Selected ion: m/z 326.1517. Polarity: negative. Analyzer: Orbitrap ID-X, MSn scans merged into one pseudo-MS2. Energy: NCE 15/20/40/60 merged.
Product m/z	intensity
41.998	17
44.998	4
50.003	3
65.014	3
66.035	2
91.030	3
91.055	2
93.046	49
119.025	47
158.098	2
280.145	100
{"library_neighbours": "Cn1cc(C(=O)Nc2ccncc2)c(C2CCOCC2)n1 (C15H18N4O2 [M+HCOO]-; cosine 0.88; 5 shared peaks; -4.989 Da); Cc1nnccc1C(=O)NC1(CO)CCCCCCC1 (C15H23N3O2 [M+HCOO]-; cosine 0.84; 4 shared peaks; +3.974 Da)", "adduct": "[M+HCOO]-", "candidate_formulas": "C14H20FN3O2 (-1.6 ppm), C17H19N3O (+2.4 ppm), C7H17F2N9O (+3.9 ppm); 8 CHNOPSFCl formulas within 5 ppm", "formula": "C17H19N3O", "fragments": "280.145 C17H18N3O-, 119.025 C6H3N2O-, 93.046 C5H5N2-, 65.014 C3HN2-, 41.998 CNO-", "smiles": "c1cnccc1NC(=O)N1CCC(Cc2ccccc2)C1"}
